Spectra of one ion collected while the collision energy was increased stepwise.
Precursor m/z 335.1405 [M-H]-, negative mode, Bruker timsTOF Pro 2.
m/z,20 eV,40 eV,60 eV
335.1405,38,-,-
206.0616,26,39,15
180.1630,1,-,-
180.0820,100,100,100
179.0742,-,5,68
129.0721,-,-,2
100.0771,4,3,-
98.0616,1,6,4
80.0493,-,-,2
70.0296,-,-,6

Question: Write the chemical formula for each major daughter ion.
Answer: 206.0616 C14H8NO-; 180.0820 C13H10N-; 179.0742 C13H9N-
Question: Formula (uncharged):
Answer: C20H20N2O3
Question: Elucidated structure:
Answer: O=C(Nc1ccc2c(c1)Cc1ccccc1-2)C(=O)N1CCCC1CO
